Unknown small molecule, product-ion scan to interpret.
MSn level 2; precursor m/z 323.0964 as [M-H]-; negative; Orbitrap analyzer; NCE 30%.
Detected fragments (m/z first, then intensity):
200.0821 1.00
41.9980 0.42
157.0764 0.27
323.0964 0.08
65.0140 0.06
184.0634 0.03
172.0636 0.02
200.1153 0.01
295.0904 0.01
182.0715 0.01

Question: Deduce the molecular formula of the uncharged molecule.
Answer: C17H16N4OS
Question: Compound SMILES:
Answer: Cc1ccc(-c2cc(C(=O)NN=Cc3sccc3C)[nH]n2)cc1
Question: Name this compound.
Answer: 3-(4-methylphenyl)-N'-[(3-methyl-2-thienyl)methylene]-1H-pyrazole-5-carbohydrazide
